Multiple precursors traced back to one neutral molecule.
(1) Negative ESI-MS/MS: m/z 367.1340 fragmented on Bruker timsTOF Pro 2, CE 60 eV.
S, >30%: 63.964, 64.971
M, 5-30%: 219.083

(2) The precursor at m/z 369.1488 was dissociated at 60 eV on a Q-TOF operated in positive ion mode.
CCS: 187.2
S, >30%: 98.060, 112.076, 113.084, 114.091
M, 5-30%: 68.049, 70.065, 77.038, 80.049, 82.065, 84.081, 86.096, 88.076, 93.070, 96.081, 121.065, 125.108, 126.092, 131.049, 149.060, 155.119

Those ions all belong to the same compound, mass 368.1413 from 367.1340 as [M-H]-, 368.1415 from 369.1488 as [M+H]+.
{"formula": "C17H24N2O5S", "fragments": "from the [M-H]- precursor, 64.971 HO2S-; 63.964 O2S-", "smiles": "Cc1cc(C)c(S(=O)(=O)N2CCC3OCCN(C)C3C2)cc1C(=O)O"}
